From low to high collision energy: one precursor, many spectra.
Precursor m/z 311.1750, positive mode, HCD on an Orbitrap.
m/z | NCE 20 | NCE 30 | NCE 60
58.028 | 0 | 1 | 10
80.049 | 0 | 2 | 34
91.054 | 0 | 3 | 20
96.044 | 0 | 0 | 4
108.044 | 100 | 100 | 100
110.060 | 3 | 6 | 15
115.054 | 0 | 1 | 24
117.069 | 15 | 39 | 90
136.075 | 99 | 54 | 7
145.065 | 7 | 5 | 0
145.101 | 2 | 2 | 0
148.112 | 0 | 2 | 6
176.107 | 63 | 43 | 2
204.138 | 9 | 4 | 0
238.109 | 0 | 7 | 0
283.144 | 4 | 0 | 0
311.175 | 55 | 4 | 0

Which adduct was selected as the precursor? [M+H]+. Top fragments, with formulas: 176.107 C11H14NO+; 136.075 C8H10NO+; 117.069 C9H9+; 115.054 C9H7+; 110.060 C6H8NO+; 108.044 C6H6NO+; 91.054 C7H7+; 80.049 C5H6N+. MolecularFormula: C19H22N2O2. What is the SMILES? CCOc1ncccc1CN(C)C(=O)C1(c2ccccc2)CC1. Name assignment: N-[(2-ETHOXYPYRIDIN-3-YL)METHYL]-N-METHYL-1-PHENYLCYCLOPROPANE-1-CARBOXAMIDE.
